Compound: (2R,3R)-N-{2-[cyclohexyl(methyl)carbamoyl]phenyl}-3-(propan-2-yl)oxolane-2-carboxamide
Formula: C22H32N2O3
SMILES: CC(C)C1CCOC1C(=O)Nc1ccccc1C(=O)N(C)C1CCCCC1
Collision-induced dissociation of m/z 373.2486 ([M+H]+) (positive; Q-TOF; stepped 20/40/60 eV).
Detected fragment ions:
strong (>30%): 260.1297 [C15H18NO3+]
medium (5-30%): 120.0455 [C7H6NO+] 114.1286 [C7H16N+] 113.0970 [C7H13O+] 83.0867 [C6H11+]
weak (<5%): 242.1188 [C15H16NO2+] 224.1080 [C15H14NO+] 200.0718 [C12H10NO2+] 188.0715 [C11H10NO2+] 148.0401 [C8H6NO2+] 146.0248 [C8H4NO2+] 95.0868 [C7H11+]
